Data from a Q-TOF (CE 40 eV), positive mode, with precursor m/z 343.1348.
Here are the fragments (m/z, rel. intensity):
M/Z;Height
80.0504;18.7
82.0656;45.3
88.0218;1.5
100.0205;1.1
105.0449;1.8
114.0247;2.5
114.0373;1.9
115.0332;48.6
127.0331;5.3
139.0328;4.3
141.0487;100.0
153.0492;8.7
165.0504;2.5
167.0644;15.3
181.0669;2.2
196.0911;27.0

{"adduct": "[M+H]+", "formula": "C16H18N6OS", "smiles": "c1(C)csc(N2CCN(Cc3nc(-c4cccnc4)no3)CC2)n1", "name": "1-(4-methyl-1,3-thiazol-2-yl)-4-{[3-(pyridin-3-yl)-1,2,4-oxadiazol-5-yl]methyl}piperazine"}
